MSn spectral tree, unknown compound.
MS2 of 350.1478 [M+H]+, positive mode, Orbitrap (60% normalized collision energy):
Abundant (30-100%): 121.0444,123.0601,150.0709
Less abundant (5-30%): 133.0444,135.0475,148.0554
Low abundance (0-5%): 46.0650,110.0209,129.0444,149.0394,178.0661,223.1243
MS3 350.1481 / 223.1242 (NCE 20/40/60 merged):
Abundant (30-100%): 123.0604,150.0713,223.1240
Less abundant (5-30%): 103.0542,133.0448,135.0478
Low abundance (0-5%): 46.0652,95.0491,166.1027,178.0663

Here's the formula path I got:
C15H20F4N3O2+, minus C3H4F3NO gives C12H16FN2O+
- Formula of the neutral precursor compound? C15H19F4N3O2
- What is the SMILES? CCNC(=O)CNC(=O)C(NCC(F)(F)F)c1ccc(F)cc1C
